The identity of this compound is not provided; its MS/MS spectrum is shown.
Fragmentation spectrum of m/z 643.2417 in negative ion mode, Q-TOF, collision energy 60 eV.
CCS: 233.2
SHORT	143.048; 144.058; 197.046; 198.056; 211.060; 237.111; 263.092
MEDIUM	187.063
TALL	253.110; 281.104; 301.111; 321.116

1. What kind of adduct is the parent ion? [2M-H]-
2. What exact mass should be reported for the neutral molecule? 322.1241
3. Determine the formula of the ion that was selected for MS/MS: C30H31F4N8O4-
4. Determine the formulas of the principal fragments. 301.111 C15H14FN4O2-, 281.104 C15H13N4O2-, 253.110 C14H13N4O-, 187.063 C9H7N4O-
5. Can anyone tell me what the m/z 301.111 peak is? C15H14FN4O2-
6. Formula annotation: C15H16F2N4O2
7. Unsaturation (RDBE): 9
8. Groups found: amide, alcohol, benzene ring, piperidine
9. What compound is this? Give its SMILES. O=C(c1cccc(-c2ncn[nH]2)c1)N1CCC(O)(C(F)F)CC1
